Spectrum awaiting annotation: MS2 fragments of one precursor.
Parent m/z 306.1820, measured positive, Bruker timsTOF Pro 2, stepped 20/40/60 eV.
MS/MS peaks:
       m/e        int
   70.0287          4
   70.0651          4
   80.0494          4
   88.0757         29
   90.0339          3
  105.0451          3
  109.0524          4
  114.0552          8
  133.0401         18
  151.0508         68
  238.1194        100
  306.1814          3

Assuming [M+H]+, subtracting the adduct gives 306.1820 - 1.0073 = 305.1747 Da for the neutral.
Considering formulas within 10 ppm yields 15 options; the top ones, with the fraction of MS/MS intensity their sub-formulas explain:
C9H23N9OS +0.3 ppm, 59%
C16H23N3O3 +2.6 ppm, 100%
C11H24ClN7O +5.4 ppm, 46%
Record: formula C16H23N3O3; mass accuracy +2.6 ppm; RDBE 7; chosen by fragment support.
Peak-by-peak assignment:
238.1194 C11H16N3O3+, loss of C5H8
151.0508 C7H7N2O2+, loss of C9H17NO
133.0401 C7H5N2O+, loss of C9H19NO2
114.0552 C5H8NO2+, loss of C11H16N2O
109.0524 C6H7NO+, loss of C10H17N2O2
88.0757 C4H10NO+, loss of C12H14N2O2
80.0494 C5H6N+, loss of C11H18N2O3
70.0651 C4H8N+, loss of C12H16N2O3
70.0287 C3H4NO+, loss of C13H20N2O2
These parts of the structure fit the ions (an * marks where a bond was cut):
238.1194 *Oc1cc(CNC(=O)N2CCOCC2)ccn1
151.0508 *Oc1cc(CNC(*)=O)ccn1
133.0401 *C(=O)NCc1ccnc(*)c1
114.0552 *C(=O)N1CCOCC1
The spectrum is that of N-{[2-(cyclopentyloxy)pyridin-4-yl]methyl}morpholine-4-carboxamide, C16H23N3O3, SMILES O=C(NCc1ccnc(OC2CCCC2)c1)N1CCOCC1.
